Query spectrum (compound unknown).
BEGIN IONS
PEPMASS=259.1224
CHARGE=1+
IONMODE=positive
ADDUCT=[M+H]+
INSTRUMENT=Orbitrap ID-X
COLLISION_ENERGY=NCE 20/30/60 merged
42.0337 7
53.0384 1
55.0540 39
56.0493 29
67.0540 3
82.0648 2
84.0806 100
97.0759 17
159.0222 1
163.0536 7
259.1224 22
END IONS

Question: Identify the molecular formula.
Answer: C10H18N4O2S
Question: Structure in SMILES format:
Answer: Cc1c(S(=O)(=O)NC2CCNCC2)cnn1C
